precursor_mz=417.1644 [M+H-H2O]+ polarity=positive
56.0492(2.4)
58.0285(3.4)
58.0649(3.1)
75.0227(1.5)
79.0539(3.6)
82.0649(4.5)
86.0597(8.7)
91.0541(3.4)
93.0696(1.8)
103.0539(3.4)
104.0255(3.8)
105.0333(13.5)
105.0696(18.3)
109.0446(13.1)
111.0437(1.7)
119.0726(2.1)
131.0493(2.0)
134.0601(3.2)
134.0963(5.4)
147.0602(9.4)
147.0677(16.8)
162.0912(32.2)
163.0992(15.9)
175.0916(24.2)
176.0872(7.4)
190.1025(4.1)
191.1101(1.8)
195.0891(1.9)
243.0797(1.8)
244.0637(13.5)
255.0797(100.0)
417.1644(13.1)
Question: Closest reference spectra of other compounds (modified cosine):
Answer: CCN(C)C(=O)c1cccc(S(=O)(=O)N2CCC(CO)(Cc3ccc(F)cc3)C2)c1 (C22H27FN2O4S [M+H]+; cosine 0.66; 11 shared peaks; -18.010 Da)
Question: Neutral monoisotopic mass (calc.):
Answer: 434.1676
Question: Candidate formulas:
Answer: C22H27FN2O4S (+0.3 ppm), C14H27Cl2F3N8 (-2.5 ppm), C17H23ClN10O2 (-3.9 ppm); 99 CHNOPSFCl formulas within 5 ppm
Question: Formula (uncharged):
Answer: C22H27FN2O4S
Question: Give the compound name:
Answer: N-ethyl-3-({4-[(2-fluorophenyl)methyl]-4-hydroxypiperidin-1-yl}sulfonyl)-N-methylbenzamide
Question: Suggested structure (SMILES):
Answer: CCN(C)C(=O)c1cccc(S(=O)(=O)N2CCC(O)(Cc3ccccc3F)CC2)c1
Question: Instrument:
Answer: Orbitrap ID-X
Question: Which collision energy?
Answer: merged NCE 20/30/60
